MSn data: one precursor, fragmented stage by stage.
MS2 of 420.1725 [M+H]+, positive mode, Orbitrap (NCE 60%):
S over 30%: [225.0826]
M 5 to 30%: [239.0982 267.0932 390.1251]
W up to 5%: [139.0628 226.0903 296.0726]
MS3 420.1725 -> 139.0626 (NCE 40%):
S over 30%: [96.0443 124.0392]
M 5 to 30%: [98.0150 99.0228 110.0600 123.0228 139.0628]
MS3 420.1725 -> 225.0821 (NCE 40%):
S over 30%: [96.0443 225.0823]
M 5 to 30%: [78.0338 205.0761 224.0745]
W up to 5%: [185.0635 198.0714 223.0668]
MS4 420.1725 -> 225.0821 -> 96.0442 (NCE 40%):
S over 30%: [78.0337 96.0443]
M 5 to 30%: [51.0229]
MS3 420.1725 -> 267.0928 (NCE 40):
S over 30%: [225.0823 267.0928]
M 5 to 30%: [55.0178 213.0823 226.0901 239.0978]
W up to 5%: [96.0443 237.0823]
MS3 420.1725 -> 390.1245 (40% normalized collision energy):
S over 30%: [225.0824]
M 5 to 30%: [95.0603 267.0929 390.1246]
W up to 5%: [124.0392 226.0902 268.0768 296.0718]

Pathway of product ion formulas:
C24H23FN3O3+ -(C17H14FN2O)-> C7H9NO2+
C24H23FN3O3+ -(C10H13NO3)-> C14H10FN2+
C24H23FN3O3+ -(C8H11NO2)-> C16H12FN2O+
C24H23FN3O3+ -(C2H6)-> C22H17FN3O3+
1. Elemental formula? C24H22FN3O3
2. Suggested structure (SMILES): COc1ccc(OC)c(NC(=O)CCc2c(-c3ccc(F)cc3)nc3ccccn23)c1
3. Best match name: N-(2,5-dimethoxyphenyl)-3-[2-(4-fluorophenyl)imidazo[1,2-a]pyridin-3-yl]propanamide
